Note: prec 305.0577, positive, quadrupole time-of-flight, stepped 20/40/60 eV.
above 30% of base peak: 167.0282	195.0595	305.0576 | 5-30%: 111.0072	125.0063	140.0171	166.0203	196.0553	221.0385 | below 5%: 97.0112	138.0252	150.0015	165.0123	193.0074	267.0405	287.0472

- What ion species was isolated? [M+H]+
- Candidate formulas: C15H13O5P (+1.2 ppm), C12H11F3N2O2S (+3.6 ppm), C17H9ClN4 (-3.8 ppm), C17H14ClFS (+5.1 ppm), C14H18ClFS2 (-6.0 ppm); 74 CHNOPSFCl formulas within 10 ppm
- Determine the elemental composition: C12H11F3N2O2S
- Can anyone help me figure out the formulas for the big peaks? 287.0472 C12H10F3N2OS+; 221.0385 C10H9N2O2S+; 193.0074 C8H5N2O2S+
- Structure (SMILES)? CCOc1ccc2nc(NC(=O)CC(F)(F)F)sc2c1
